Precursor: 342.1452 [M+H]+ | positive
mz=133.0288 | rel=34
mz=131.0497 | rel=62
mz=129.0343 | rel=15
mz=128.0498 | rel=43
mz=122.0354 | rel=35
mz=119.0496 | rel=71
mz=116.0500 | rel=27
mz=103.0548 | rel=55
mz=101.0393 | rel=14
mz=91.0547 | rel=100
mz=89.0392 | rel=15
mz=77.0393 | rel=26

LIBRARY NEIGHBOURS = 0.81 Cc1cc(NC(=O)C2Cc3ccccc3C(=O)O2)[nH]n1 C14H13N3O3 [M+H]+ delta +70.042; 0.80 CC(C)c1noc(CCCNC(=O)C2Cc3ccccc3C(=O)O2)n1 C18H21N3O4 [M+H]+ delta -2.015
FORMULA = C18H19N3O4
FRAGMENTS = 131.0497 C9H7O+; 128.0498 C9H6N+; 119.0496 C8H7O+; 103.0548 C8H7+; 91.0547 C7H7+
RDBE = 11
SMILES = c1ccc2c(c1)C(=O)OC(C(=O)Nc1cc(C3CCOCC3)[nH]n1)C2
NAME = N-[5-(oxan-4-yl)-1H-pyrazol-3-yl]-1-oxo-3,4-dihydro-1H-2-benzopyran-3-carboxamide
INSTRUMENT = Bruker timsTOF Pro 2
COLLISION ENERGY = 60 eV
CCS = 187.3
